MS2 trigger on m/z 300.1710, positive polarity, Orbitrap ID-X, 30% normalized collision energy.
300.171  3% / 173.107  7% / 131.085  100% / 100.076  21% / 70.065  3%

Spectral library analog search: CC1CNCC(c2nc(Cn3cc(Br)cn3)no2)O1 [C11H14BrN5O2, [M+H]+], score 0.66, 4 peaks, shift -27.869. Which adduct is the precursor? [M+H]+. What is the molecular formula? C17H21N3O2. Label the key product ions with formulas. 173.107 C11H13N2+; 131.085 C10H11+; 100.076 C5H10NO+; 70.065 C4H8N+. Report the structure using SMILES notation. CN1CCOC(c2nc(Cc3ccc4c(c3)CCC4)no2)C1.
